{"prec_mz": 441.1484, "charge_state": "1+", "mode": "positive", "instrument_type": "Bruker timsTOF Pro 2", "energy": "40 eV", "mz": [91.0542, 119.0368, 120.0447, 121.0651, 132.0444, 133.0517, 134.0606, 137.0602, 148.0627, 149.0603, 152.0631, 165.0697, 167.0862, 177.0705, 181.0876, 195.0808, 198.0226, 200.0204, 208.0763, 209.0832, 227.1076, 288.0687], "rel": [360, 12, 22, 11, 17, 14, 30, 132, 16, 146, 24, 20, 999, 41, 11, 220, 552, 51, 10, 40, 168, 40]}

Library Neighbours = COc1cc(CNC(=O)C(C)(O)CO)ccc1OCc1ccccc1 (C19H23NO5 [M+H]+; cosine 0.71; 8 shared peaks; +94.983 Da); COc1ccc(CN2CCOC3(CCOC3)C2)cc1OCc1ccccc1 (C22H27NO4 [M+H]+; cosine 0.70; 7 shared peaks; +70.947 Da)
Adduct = [M+H]+
Formula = C23H24N2O5S
Diagnostic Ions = 91.0542 = benzyl/tropylium
Groups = amide; methoxy; aniline nitrogen; sulfonamide; benzene ring
Smiles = COc1cc(CNC(=O)c2ccccc2NS(C)(=O)=O)ccc1OCc1ccccc1
Name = N-{[4-(benzyloxy)-3-methoxyphenyl]methyl}-2-methanesulfonamidobenzamide
